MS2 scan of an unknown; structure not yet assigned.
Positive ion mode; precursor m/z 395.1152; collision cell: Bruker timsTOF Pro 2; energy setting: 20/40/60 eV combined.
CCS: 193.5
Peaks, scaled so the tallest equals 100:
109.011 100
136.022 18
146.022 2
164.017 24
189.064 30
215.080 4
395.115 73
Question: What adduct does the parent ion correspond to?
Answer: [M+H]+
Question: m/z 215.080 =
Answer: C10H10F3N2+
Question: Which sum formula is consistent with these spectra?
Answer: C18H17F3N4OS
Question: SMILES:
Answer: FC(F)(F)c1ccnc(N2CCN(Cc3coc(-c4cccs4)n3)CC2)c1
